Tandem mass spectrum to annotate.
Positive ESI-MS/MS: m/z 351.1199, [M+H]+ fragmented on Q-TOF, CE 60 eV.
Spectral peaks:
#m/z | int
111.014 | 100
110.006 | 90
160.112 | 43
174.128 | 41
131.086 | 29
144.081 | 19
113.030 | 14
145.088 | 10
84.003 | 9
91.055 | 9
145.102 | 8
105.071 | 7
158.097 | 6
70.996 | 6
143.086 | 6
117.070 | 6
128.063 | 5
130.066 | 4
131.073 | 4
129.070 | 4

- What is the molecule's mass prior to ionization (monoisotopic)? 350.1123
- The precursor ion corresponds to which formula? C17H23N2O2S2+
- Top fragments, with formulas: 160.112 C11H14N+; 111.014 C5H5NS+; 110.006 C5H4NS+
- Note: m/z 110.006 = C5H4NS+
- Precursor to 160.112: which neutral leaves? C6H9NO2S2
- Key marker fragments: 91.055 = benzyl/tropylium
- MolecularFormula: C17H22N2O2S2
- RDBE: 8
- Substructures: tertiary amine, benzene ring, thiazole
- Any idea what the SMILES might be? CC1(C)CN(Cc2csc(CS(C)(=O)=O)n2)Cc2ccccc21
